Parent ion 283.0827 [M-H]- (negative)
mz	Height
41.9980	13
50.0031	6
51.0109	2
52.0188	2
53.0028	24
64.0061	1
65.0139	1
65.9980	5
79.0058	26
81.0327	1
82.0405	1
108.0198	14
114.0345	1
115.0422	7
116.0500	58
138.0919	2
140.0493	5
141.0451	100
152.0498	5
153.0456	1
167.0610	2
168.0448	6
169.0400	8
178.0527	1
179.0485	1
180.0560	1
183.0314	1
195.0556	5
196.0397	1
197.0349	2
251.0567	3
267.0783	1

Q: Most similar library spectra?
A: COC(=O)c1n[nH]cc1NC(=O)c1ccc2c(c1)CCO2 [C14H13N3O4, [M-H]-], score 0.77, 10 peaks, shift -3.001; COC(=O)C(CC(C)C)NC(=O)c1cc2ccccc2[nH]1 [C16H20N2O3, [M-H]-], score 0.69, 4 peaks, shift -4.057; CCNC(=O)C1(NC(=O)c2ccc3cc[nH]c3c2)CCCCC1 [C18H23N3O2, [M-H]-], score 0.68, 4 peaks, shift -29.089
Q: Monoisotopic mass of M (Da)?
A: 284.0909
Q: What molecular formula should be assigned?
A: C14H12N4O3
Q: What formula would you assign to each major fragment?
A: 141.0451 C9H5N2-, 116.0500 C8H6N-, 79.0058 C4HNO-
Q: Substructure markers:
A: 41.9980 = cyanate
Q: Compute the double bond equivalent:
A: 11
Q: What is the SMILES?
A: COC(=O)c1[nH]ncc1NC(=O)c1ccc2cc[nH]c2c1
Q: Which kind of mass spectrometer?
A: Orbitrap ID-X
Q: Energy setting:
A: NCE 60%
